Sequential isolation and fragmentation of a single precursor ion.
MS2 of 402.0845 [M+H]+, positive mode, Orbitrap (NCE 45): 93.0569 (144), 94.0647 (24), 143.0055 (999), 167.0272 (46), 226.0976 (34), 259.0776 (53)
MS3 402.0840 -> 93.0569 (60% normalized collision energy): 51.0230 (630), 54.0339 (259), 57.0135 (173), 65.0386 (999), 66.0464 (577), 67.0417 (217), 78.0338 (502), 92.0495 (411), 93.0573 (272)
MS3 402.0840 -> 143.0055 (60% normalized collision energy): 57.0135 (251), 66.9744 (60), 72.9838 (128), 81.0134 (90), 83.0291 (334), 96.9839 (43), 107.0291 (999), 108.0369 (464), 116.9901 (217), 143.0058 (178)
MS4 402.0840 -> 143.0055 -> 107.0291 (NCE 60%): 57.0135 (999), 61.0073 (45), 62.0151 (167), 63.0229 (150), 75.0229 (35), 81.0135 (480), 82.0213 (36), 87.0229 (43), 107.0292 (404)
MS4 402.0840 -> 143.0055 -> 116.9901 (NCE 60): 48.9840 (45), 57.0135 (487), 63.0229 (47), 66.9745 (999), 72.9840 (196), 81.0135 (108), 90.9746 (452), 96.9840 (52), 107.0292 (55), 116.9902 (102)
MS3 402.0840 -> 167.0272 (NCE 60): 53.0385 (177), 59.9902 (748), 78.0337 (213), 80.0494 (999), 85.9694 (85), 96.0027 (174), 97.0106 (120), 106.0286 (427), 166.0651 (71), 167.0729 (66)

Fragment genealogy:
C20H18ClFN3OS+ -(C14H11ClFN2OS)-> C6H7N+
C20H18ClFN3OS+ -(C13H13N3OS)-> C7H5ClF+ -(ClH)-> C7H4F+
C20H18ClFN3OS+ -(C13H13N3OS)-> C7H5ClF+ -(C2H2)-> C5H3ClF+
C20H18ClFN3OS+ -(C13H11ClFN)-> C7H7N2OS+
Formula	C20H17ClFN3OS
Smiles	n1(Cc2ccccn2)c2c(c(SCc3c(F)cccc3Cl)nc1=O)CCC2
